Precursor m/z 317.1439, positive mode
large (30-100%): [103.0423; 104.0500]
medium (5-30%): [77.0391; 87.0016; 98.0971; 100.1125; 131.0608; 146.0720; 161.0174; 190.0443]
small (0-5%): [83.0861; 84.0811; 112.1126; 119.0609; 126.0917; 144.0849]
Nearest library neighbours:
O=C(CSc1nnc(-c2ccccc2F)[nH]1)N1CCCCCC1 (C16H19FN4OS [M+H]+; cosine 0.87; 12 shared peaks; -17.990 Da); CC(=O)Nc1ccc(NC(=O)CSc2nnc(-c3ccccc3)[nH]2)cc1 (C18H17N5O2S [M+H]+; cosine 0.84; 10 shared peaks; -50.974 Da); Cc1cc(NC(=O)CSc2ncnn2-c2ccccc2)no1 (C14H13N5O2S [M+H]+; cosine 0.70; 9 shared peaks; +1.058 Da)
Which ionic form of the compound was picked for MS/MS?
[M+H]+
Possible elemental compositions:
C11H24O10 (-1.0 ppm), C16H26ClO2P (+2.3 ppm), C16H20N4OS (+2.7 ppm), C14H22FN2O3P (+4.5 ppm); 42 CHNOPSFCl formulas within 10 ppm
Q: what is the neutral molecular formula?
C16H20N4OS
Assigned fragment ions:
190.0443 C9H8N3S+; 104.0500 C7H6N+; 100.1125 C6H14N+
Contained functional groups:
amide; thioether; benzene ring; piperidine
Structure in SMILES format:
CC1CCCN(C(=O)CSc2nnc(-c3ccccc3)[nH]2)C1
Which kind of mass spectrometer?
Bruker timsTOF Pro 2
CE:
60 eV
CCS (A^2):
175.9
